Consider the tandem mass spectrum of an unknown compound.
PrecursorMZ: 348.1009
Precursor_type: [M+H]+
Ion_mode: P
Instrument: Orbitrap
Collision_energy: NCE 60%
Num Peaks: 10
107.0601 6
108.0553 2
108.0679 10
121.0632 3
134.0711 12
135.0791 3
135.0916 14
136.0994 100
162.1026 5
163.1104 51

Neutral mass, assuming [M+H]+: 348.1009 - 1.0073 = 347.0936 Da.
Formula: C16H17N3O4S, -1.0 ppm, RDBE 10 (one of 43 candidates at 5 ppm).
Consistent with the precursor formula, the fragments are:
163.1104 C9H13N3+, loss of C7H5O4S
162.1026 C9H12N3+, loss of C7H6O4S
136.0994 C8H12N2+, loss of C8H6NO4S
135.0916 C8H11N2+, loss of C8H7NO4S
135.0791 C7H9N3+, loss of C9H9O4S
134.0711 C7H8N3+, loss of C9H10O4S
108.0679 C6H8N2+, loss of C10H10NO4S
107.0601 C6H7N2+, loss of C10H11NO4S
Assign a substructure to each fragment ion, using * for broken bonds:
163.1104 *Nc1ccc(N2CCCC2)nc1
162.1026 *Nc1ccc(N2CCCC2)nc1
Best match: N-[6-(pyrrolidin-1-yl)pyridin-3-yl]-1,3-dioxaindane-4-sulfonamide (C16H17N3O4S), SMILES S(=O)(=O)(Nc1ccc(N2CCCC2)nc1)c1cccc2c1OCO2
